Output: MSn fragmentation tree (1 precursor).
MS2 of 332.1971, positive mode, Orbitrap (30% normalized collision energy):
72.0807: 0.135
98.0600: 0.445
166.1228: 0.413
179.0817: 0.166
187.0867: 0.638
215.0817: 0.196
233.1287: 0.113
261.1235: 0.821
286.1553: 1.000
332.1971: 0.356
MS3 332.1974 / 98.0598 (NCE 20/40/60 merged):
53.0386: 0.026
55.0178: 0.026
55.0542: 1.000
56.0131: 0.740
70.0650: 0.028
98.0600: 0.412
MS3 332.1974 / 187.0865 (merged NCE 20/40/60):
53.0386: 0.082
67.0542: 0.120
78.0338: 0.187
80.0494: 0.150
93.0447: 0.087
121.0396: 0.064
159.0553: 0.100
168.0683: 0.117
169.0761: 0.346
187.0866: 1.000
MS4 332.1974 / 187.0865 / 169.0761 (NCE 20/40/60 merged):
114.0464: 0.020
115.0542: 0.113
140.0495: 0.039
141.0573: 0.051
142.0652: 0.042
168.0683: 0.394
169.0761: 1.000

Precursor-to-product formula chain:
C18H26N3O3+, minus C13H18N2O2 gives C5H8NO+
C18H26N3O3+, minus C7H15NO2 gives C11H11N2O+, minus H2O gives C11H9N2+
{"adduct": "[M+H]+", "formula": "C18H25N3O3", "name": "ethyl 2-[4-(pyrrolidine-1-carbonyl)piperidin-1-yl]pyridine-3-carboxylate", "smiles": "CCOC(=O)c1cccnc1N1CCC(C(=O)N2CCCC2)CC1"}
